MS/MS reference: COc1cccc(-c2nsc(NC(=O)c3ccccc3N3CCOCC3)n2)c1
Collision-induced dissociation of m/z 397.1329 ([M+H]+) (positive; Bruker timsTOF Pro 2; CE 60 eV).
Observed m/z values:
172.0764 (13)[C11H10NO+] 160.0765 (68)[C10H10NO+]
146.0607 (43)[C9H8NO+] 144.0814 (100)[C10H10N+]
143.0735 (37)[C10H9N+] 142.0657 (13)[C10H8N+]
132.0814 (85)[C9H10N+] 132.0450 (28)[C8H6NO+]
130.0660 (16)[C9H8N+] 128.0510 (20)[C9H6N+]
127.0550 (15)[C10H7+] 118.0657 (47)[C8H8N+]
117.0707 (26)[C9H9+] 117.0579 (79)[C8H7N+]
115.0547 (49)[C9H7+] 105.0706 (16)
105.0341 (57)[C7H5O+] 91.0549 (64)[C7H7+]
77.0395 (34)[C6H5+]
CCS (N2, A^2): 198.6
